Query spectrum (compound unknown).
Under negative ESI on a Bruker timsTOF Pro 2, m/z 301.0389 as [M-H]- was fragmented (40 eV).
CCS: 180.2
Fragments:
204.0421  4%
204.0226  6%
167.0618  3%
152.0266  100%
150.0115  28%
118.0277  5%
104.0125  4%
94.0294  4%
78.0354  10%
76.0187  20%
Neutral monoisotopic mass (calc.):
302.0458
The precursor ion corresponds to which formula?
C15H10ClN2O3-
Which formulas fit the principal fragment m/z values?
152.0266 C8H7ClN-; 150.0115 C8H5ClN-; 104.0125 C6H2NO-; 94.0294 C5H4NO-; 78.0354 C5H4N-; 76.0187 C5H2N-
Composition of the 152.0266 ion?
C8H7ClN-
Neutral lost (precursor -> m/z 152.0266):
C7H3NO3
So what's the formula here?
C15H11ClN2O3
Sum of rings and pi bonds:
11
Which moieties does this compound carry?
carboxylic acid, amide, benzene ring, pyridine, aryl chloride
Structure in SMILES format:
O=C(O)c1ccc(C(=O)N2CCc3ccc(Cl)cc32)cn1
